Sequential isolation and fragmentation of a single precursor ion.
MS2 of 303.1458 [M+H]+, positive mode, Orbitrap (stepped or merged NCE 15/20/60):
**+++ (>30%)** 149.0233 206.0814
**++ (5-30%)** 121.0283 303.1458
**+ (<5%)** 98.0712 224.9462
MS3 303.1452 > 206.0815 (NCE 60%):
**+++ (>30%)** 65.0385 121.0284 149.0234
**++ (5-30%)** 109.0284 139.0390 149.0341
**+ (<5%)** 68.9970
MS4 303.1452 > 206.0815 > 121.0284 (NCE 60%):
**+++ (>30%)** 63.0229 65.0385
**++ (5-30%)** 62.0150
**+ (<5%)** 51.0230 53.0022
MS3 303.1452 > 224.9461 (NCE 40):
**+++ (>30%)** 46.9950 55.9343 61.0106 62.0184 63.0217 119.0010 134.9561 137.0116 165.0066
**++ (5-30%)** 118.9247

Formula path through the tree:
C15H19N4O3+ -(C4H7N3)-> C11H12NO3+ -(C4H7NO)-> C7H5O2+
FORMULA	C15H18N4O3
NAME	N-[2-(3,5-dimethyl-1H-1,2,4-triazol-1-yl)propyl]-1,3-benzodioxole-5-carboxamide
SMILES	Cc1nc(C)n(C(C)CNC(=O)c2ccc3c(c2)OCO3)n1
